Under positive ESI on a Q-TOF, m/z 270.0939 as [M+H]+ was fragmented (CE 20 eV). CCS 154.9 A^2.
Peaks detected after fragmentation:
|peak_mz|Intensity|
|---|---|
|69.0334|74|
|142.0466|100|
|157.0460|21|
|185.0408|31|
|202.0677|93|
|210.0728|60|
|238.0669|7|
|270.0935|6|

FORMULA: C13H13F2NO3
SMILES: COC(=O)C(NC(=O)C1CC1)c1cc(F)ccc1F
NAME: methyl 2-(cyclopropylformamido)-2-(2,5-difluorophenyl)acetate
